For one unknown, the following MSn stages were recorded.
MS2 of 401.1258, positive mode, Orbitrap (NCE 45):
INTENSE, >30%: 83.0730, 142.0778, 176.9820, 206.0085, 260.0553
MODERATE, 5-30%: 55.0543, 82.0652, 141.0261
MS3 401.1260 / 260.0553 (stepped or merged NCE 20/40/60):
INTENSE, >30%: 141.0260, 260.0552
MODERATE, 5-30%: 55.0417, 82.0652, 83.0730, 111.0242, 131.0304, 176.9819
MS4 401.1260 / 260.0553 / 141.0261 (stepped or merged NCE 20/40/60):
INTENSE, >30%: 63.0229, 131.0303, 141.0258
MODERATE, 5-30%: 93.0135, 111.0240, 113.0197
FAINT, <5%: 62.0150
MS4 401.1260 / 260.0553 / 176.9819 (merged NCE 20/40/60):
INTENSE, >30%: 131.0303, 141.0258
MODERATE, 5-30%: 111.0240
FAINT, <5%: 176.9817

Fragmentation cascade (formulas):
C17H20F3N4O2S+, minus C6H8FN3 gives C11H12F2NO2S+, minus C5H9N gives C6H3F2O2S+
Question: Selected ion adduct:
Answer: [M+H]+
Question: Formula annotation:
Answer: C17H19F3N4O2S
Question: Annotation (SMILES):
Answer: Cc1ncnc(N(C)C2CCCN(S(=O)(=O)c3cc(F)cc(F)c3)C2)c1F
